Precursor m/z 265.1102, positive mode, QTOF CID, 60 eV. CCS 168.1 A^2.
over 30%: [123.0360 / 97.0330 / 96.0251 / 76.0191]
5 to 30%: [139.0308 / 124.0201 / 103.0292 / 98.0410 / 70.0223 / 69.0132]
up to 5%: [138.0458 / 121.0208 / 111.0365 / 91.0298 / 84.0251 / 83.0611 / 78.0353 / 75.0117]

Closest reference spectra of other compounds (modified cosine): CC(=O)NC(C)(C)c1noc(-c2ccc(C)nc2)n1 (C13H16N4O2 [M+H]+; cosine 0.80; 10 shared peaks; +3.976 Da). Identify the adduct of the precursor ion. [M+H]+. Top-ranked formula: C12H13FN4O2. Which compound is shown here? N-{2-[5-(3-fluoropyridin-4-yl)-1,2,4-oxadiazol-3-yl]propan-2-yl}acetamide. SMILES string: c1(C(C)(C)NC(C)=O)noc(-c2ccncc2F)n1.
